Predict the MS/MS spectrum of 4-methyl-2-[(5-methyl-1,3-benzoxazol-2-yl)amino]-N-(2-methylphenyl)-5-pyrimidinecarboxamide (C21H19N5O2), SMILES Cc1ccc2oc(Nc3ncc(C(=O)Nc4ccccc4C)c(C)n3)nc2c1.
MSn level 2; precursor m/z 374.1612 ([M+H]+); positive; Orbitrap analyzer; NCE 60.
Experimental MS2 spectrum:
strong (>30%): 174.0656 267.0867 [C14H11N4O2+]
medium (5-30%): 84.0439 90.0544 94.0282 149.0704 [C8H9N2O+] 175.0496 184.0752 197.0704 [C12H9N2O+] 212.0811 [C12H10N3O+] 225.0651 239.0919 [C13H11N4O+]
weak (<5%): 56.0492 81.0441 156.0802 185.0701 222.0657 [C13H8N3O+] 250.0611 [C14H8N3O2+]
